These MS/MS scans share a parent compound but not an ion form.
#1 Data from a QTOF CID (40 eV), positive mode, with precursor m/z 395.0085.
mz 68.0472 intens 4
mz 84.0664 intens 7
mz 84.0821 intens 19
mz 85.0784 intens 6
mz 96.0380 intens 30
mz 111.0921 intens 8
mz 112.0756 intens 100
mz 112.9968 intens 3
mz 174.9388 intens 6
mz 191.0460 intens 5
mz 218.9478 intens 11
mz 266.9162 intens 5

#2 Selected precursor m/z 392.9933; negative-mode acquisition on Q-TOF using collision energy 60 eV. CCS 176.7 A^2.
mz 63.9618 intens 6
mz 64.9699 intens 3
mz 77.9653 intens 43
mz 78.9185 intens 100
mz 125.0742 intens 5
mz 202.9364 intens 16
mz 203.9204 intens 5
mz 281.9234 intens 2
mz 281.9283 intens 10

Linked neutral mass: 394.0012 from 395.0085 as [M+H]+; 394.0006 from 392.9933 as [M-H]-
Q: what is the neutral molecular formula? C13H16BrFN2O4S. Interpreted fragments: from the [M-H]- precursor, 78.9185 Br-; 77.9653 NO2S-; 63.9618 O2S-. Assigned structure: COc1cc(Br)c(F)cc1S(=O)(=O)NC1CCN(C)C(=O)C1.
